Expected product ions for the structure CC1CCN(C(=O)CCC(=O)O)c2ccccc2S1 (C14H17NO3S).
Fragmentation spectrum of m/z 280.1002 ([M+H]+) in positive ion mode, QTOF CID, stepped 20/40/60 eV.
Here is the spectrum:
Mz=94.0655, ab=0.16, ann=C6H8N+
Mz=101.0237, ab=0.09, ann=C4H5O3+
Mz=109.0111, ab=0.04, ann=C6H5S+
Mz=124.0221, ab=0.05, ann=C6H6NS+
Mz=136.0219, ab=0.15, ann=C7H6NS+
Mz=138.0377, ab=0.26, ann=C7H8NS+
Mz=164.0169, ab=0.04, ann=C8H6NOS+
Mz=180.0847, ab=0.46, ann=C10H14NS+
Mz=220.0432, ab=0.04, ann=C11H10NO2S+
Mz=234.0960, ab=0.04, ann=C13H16NOS+
Mz=262.0902, ab=1.00, ann=C14H16NO2S+
Mz=280.1006, ab=0.05, ann=C14H18NO3S+
CCS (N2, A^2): 159.4
